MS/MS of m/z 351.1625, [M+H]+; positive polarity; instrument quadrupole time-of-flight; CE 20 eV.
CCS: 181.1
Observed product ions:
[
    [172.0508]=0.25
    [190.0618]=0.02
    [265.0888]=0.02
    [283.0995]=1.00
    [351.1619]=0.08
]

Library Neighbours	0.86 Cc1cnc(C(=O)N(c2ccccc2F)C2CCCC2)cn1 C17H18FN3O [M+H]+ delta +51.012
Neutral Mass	350.1543
Candidate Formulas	C17H20F2N4O2 (-0.6 ppm), C20H19FN4O (+2.7 ppm), C19H27ClN2S (-8.9 ppm); 61 CHNOPSFCl formulas within 10 ppm
Formula	C20H19FN4O
Fragments	283.0995 C15H12FN4O+, 172.0508 C9H6N3O+
Groups	amide; benzene ring; aryl fluoride
Smiles	O=C(c1ncn(-c2ccccc2)n1)N(c1cccc(F)c1)C1CCCC1
